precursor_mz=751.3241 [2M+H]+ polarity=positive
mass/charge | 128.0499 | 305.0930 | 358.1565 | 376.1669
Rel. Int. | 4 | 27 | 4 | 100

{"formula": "C22H21N3O3", "rdbe": "14", "groups": "amide; methoxy; benzene ring; pyridine; pyrrolidine", "smiles": "COc1ccc(C(=O)N2CCCC2)cc1NC(=O)c1ccc2ccccc2n1", "name": "N-[2-methoxy-5-(pyrrolidine-1-carbonyl)phenyl]quinoline-2-carboxamide", "instrument": "Bruker timsTOF Pro 2", "collision_energy": "20/40/60 eV combined", "ccs": "263.5"}
